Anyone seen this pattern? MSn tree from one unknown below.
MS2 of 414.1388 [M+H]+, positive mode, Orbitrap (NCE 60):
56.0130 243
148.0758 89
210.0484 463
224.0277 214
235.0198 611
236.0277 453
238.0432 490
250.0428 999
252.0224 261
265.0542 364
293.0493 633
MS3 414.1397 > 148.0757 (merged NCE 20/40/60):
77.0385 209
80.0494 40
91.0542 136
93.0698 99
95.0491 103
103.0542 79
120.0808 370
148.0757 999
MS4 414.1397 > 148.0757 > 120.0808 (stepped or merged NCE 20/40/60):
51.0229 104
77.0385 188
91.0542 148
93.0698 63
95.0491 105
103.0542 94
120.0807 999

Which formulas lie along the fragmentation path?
C22H22ClFN3O2+ -(C13H12ClFN2O)-> C9H10NO+ -(CO)-> C8H10N+
Provide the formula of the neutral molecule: C22H21ClFN3O2. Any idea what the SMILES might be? Cc1ccc(C)c(NC(=O)N2CCc3c(c(=O)c4ccc(Cl)c(F)c4n3C)C2)c1.
